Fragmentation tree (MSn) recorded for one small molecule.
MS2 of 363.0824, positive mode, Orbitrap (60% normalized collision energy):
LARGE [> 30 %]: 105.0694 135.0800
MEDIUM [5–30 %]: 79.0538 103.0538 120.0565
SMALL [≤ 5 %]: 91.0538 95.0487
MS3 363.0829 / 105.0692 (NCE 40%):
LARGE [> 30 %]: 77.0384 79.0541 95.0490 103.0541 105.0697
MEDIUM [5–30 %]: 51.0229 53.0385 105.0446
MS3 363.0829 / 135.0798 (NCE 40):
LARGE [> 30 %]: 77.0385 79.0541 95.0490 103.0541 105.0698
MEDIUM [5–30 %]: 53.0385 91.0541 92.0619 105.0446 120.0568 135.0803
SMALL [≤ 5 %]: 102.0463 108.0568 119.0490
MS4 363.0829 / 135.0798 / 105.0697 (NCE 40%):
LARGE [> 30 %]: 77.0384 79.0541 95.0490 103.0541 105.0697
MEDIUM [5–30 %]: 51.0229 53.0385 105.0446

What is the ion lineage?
C17H19N2O3S2+, minus C9H10N2O3S2 gives C8H9+
C17H19N2O3S2+, minus C8H8N2O2S2 gives C9H11O+, minus CH2O gives C8H9+
adduct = [M+H]+
formula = C17H18N2O3S2
smiles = COc1ccc(CCNc2nc3c(S(C)(=O)=O)cccc3s2)cc1
